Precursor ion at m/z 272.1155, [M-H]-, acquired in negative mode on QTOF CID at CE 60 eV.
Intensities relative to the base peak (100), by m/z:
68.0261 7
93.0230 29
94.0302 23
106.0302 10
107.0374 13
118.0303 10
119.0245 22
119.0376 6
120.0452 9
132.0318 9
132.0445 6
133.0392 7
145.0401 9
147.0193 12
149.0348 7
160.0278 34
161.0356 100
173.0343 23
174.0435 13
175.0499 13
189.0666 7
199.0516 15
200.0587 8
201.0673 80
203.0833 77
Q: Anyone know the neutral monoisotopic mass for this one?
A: 273.1226
Q: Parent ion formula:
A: C13H14N5O2-
Q: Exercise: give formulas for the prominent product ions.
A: 203.0833 C11H11N2O2-; 161.0356 C8H5N2O2-; 94.0302 C5H4NO-
Q: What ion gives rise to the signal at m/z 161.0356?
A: C8H5N2O2-
Q: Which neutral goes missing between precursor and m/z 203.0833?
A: C2H3N3
Q: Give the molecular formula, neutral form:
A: C13H15N5O2
Q: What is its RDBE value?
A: 9
Q: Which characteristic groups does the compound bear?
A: amide, phenol, pyridine, pyrrolidine
Q: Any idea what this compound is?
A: 5-[(2S)-2-[(1H-1,2,3-triazol-1-yl)methyl]pyrrolidine-1-carbonyl]pyridin-3-ol
Q: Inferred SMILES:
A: O=C(c1cncc(O)c1)N1CCCC1Cn1ccnn1
